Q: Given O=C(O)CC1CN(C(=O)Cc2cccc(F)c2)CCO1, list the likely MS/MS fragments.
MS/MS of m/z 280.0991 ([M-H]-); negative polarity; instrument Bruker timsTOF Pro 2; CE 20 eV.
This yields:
DOMINANT at m/z 144.0662 [C6H10NO3-].
INTERMEDIATE at m/z 109.0460 [C7H6F-],135.0249 [C8H4FO-],280.1001 [C14H15FNO4-].
MINOR at m/z 153.0353.
